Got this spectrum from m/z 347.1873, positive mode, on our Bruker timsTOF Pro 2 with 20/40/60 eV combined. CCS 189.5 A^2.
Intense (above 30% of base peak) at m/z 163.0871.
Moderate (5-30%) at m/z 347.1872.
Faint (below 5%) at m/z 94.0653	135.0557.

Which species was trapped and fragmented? [M+H]+
Best-fit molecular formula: C21H22N4O
What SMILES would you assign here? Cn1nc(C(=O)Nc2ccccc2Cc2cccnc2)c2c1CCCC2
